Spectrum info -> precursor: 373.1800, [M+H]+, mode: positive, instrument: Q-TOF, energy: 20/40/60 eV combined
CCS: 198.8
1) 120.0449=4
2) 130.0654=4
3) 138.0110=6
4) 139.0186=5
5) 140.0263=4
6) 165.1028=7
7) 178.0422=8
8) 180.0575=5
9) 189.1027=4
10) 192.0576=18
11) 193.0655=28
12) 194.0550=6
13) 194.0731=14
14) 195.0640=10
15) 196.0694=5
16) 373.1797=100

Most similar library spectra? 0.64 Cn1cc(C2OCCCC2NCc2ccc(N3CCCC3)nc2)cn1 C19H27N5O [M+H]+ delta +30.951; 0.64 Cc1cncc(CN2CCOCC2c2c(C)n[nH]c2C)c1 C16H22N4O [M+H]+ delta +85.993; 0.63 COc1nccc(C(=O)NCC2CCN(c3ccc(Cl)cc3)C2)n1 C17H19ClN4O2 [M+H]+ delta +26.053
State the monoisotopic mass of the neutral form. 372.1717
What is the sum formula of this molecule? C20H25ClN4O
Determine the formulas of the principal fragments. 194.0731 C11H13ClN+; 192.0576 C11H11ClN+; 178.0422 C10H9ClN+
Elucidated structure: CN(C)Cc1ccc(C(=O)NC2CCCN(c3ccccc3Cl)C2)cn1
Compound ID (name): N-[1-(2-chlorophenyl)piperidin-3-yl]-6-[(dimethylamino)methyl]pyridine-3-carboxamide
